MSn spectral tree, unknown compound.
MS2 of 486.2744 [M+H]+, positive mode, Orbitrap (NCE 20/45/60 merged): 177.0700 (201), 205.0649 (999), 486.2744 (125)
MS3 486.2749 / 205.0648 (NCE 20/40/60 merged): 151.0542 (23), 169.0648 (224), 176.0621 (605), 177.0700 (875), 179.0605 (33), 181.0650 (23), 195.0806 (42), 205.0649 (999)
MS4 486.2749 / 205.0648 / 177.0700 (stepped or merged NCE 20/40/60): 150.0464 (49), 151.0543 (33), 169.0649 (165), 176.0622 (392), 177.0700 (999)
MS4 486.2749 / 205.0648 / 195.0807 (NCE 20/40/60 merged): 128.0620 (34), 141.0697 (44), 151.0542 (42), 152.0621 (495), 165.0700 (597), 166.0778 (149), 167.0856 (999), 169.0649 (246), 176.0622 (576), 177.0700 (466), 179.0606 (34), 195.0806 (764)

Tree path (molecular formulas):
C30H36N3O3+, minus C15H27N3O2 gives C15H9O+, minus CO gives C14H9+
Q: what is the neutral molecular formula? C30H35N3O3. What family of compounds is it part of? Anthracenecarboxylic acids and derivatives. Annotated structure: O=C(c1c2ccccc2cc2ccccc12)N1CCC(N2CCCC(C(=O)N3CCOCC3)C2)CC1.
